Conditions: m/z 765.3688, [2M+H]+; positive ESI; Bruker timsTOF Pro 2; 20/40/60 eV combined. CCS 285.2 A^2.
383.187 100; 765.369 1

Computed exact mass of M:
382.1794
Formula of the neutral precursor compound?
C24H22N4O
Q: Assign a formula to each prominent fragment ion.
383.187 C24H23N4O+
